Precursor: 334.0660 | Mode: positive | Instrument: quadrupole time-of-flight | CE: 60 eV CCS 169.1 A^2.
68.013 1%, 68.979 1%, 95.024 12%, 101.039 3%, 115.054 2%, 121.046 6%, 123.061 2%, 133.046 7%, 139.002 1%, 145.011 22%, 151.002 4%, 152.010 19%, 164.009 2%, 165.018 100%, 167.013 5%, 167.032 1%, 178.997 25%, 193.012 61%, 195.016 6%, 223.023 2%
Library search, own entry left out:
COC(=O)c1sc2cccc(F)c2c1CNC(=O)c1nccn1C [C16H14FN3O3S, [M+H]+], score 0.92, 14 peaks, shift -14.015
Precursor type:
[M+H]+
Mass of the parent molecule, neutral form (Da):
333.0583
Provide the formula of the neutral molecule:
C15H12FN3O3S
Main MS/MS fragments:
193.012 C10H6FOS+; 178.997 C9H4FOS+; 165.018 C9H6FS+; 145.011 C9H5S+; 95.024 C4H3N2O+
Which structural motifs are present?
ester, amide, methoxy, benzene ring, thiophene, imidazole, aryl fluoride
Proposed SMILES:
COC(=O)c1sc2cccc(F)c2c1CNC(=O)c1cnc[nH]1
So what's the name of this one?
methyl 4-fluoro-3-{[(1H-imidazol-5-yl)formamido]methyl}-1-benzothiophene-2-carboxylate
